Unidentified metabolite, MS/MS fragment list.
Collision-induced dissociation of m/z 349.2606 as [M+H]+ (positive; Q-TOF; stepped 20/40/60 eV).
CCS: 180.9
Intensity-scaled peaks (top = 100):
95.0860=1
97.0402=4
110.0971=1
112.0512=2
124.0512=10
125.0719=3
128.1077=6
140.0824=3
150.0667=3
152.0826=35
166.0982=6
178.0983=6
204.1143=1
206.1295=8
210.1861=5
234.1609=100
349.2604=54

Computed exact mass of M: 348.2525
PRECURSOR_FORMULA: C19H33N4O2+
Fragment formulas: 234.1609 C13H20N3O+, 152.0826 C7H10N3O+, 124.0512 C5H6N3O+
Assign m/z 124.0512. C5H6N3O+
Loss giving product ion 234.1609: C6H13NO
So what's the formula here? C19H32N4O2
What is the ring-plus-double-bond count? 6
Structural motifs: tertiary amine; aniline nitrogen; piperidine; morpholine
Candidate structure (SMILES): CCn1ccnc(N2CCC(CCN3CC(C)OC(C)C3)CC2)c1=O
